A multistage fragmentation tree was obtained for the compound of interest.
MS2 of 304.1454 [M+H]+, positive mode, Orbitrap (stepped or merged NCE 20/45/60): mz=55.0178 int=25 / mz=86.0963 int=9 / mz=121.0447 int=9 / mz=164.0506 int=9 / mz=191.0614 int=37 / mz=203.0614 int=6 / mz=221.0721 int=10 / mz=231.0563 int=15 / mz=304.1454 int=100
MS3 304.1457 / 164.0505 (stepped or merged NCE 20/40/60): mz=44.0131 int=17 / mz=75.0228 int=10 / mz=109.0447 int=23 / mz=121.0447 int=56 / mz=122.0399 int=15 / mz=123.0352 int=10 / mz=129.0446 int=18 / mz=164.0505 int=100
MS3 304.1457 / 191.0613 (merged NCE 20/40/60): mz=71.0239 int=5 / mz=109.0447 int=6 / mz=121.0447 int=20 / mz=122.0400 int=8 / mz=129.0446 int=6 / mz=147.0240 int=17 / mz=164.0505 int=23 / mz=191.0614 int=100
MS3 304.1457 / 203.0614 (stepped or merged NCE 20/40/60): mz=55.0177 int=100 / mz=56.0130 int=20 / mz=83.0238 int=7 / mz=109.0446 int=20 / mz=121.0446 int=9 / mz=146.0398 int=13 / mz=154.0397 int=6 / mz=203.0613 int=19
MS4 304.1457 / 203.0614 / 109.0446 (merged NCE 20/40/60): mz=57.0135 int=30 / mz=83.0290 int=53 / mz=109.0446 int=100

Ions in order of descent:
C16H19FN3O2+, minus C6H11NO gives C10H8FN2O+
C16H19FN3O2+, minus C5H11NO gives C11H8FN2O+
Question: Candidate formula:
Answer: C16H18FN3O2
Question: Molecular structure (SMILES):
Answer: CC(C)CNC(=O)Cn1cnc(-c2ccc(F)cc2)cc1=O
